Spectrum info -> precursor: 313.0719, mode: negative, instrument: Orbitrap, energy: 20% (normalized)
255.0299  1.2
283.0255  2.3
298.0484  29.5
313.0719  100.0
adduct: [M-H]-
neutral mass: 314.0790
candidate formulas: C17H14O6 (+0.4 ppm), C8H16F2N6OS2 (-1.1 ppm), C15H16F2O3S (+1.1 ppm), C11H15FN6S2 (+2.6 ppm), C12H23ClO3S2 (+4.7 ppm); 35 CHNOPSFCl formulas within 5 ppm
formula: C17H14O6
class: Phenylpropanoids and polyketides > Flavonoids
smiles: COc1ccc(-c2oc3cc(O)cc(O)c3c(=O)c2OC)cc1
name: Ermanin
reported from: Tanacetum microphyllum, Agnorhiza bolanderi, Zingiber zerumbet and 6 more
